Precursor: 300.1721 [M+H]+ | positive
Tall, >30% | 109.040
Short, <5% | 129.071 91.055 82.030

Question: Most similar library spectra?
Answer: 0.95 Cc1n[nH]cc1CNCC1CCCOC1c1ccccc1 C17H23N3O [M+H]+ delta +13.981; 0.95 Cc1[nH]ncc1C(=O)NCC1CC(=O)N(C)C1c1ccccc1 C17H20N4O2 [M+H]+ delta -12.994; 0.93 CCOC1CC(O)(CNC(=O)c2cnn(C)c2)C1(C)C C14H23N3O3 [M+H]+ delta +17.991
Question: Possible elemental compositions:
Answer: C9H23ClFN7O (+3.9 ppm), C17H21N3O2 (+4.8 ppm), C12H22ClN7 (+7.7 ppm); 22 CHNOPSFCl formulas within 10 ppm
Question: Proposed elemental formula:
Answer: C17H21N3O2
Question: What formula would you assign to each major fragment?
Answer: 109.040 C5H5N2O+
Question: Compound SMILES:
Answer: Cn1cc(C(=O)NCC2(c3ccccc3)CCOCC2)cn1
Question: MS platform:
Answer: Bruker timsTOF Pro 2
Question: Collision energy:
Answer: 40 eV
